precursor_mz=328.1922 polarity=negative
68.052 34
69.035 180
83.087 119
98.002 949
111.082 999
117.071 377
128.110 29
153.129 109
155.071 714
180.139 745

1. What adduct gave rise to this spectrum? [M-H]-
2. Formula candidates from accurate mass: C11H29FN5O3P (+0.8 ppm), C20H27NO3 (+1.2 ppm), C15H27F4NO2 (+5.1 ppm); 20 CHNOPSFCl formulas within 10 ppm
3. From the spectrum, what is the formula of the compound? C20H27NO3
4. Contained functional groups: carboxylic acid, amide, benzene ring, pyrrolidine
5. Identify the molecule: rac-5-methyl-3-[(1R,5S,6R)-6-phenyl-3-azabicyclo[3.2.0]heptane-3-carbonyl]hexanoic acid
6. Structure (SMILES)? c1ccccc1C1CC2CN(C(=O)C(CC(=O)O)CC(C)C)CC21
7. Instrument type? Bruker timsTOF Pro 2
8. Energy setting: 40 eV
9. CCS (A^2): 184.7
